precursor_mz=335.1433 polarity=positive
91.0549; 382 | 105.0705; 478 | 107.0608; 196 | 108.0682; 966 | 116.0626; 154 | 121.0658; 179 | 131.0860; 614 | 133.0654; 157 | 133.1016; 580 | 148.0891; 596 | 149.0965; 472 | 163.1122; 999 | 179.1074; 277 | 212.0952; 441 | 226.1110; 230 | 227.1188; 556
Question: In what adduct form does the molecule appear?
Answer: [M+H]+
Question: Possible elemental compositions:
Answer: C12H17F3N6O2 (-1.5 ppm), C17H22N2O3S (+2.7 ppm), C11H25Cl2FN4O2 (+6.5 ppm), C12H20F2N6OS (-8.1 ppm), C13H26Cl2F2N2O (-9.0 ppm); 62 CHNOPSFCl formulas within 10 ppm
Question: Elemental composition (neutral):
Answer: C17H22N2O3S
Question: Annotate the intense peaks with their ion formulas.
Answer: 163.1122 C11H15O+; 149.0965 C10H13O+; 148.0891 C10H12O+; 133.1016 C10H13+; 131.0860 C10H11+; 108.0682 C6H8N2+; 105.0705 C8H9+; 91.0549 C7H7+
Question: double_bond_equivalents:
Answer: 8
Question: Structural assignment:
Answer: COc1cc(C)c(S(=O)(=O)Nc2ncccc2C)cc1C(C)C
Question: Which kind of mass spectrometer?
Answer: Bruker timsTOF Pro 2
Question: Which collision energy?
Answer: 40 eV
Question: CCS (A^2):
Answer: 180.6
